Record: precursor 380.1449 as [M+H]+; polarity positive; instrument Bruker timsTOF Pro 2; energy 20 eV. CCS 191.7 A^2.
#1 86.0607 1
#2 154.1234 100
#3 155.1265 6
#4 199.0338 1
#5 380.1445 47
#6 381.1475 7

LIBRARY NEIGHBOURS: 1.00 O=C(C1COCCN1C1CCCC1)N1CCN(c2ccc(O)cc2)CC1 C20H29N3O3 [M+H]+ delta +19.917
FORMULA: C18H22FN3O3S
PRECURSOR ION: C18H23FN3O3S+
FRAGMENTS: 154.1234 C9H16NO+
SMILES: COc1cc(F)cc2sc(NC(=O)C3COCCN3C3CCCC3)nc12
